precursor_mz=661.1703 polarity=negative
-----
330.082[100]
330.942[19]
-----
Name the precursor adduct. [2M-H]-. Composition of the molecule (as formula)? C14H18FNO5S. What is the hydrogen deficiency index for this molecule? 6. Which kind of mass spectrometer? Bruker timsTOF Pro 2. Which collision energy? 20 eV. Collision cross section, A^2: 248.2.
